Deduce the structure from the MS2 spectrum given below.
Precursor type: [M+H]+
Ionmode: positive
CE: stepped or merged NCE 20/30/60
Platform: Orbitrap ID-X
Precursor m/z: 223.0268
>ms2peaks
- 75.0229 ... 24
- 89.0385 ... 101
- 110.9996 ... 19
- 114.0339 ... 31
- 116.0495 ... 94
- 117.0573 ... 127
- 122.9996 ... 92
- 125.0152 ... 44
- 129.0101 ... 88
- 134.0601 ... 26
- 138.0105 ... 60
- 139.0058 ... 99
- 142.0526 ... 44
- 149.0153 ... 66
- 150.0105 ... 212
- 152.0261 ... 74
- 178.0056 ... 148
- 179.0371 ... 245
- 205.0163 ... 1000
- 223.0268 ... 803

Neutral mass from [M+H]+: 223.0268 - 1.0073 = 222.0195 Da.
Elemental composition C10H7ClN2O2 (-0.4 ppm, RDBE 8), picked from 11 formulas within 5 ppm.
Reading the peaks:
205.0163 C10H6ClN2O+, loss of water (H2O)
179.0371 C9H8ClN2+, loss of carbon dioxide (CO2)
142.0526 C9H6N2+, loss of CH2ClO2
125.0152 C7H6Cl+, loss of C3H2N2O2; chlorobenzyl
Which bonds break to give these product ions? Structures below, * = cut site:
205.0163 *C(=O)c1cn[nH]c1-c1ccccc1Cl
179.0371 *c1cn[nH]c1-c1ccccc1Cl
142.0526 *c1ccccc1-c1[nH]ncc1*
Annotation: O=C(O)c1cn[nH]c1-c1ccccc1Cl, C10H7ClN2O2
